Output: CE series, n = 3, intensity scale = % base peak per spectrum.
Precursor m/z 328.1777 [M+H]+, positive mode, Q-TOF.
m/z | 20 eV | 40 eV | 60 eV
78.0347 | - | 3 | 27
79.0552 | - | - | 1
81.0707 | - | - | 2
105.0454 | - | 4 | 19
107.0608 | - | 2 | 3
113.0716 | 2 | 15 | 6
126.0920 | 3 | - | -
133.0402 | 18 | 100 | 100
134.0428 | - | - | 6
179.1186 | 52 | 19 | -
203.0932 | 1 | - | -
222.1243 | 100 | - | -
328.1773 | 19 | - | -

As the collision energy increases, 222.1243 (C11H16N3O2+) gives way to 133.0402 (C7H5N2O+) as the dominant ion.
1. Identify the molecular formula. C17H21N5O2
2. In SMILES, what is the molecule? CCc1nnc(CC2CCC(NC(=O)c3ccc(C#N)n3C)C2)o1
